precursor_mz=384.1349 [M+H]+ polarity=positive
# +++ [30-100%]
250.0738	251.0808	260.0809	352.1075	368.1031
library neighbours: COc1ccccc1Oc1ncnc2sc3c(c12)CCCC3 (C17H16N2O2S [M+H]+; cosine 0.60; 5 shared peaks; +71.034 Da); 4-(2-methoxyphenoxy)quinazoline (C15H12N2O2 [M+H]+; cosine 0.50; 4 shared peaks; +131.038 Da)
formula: C23H17N3O3
rdbe: 17
smiles: COc1cccc(N=c2oc3cc(O)ccc3cc2-c2nc3ccccc3[nH]2)c1
instrument: Orbitrap ID-X
collision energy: 60% (normalized)
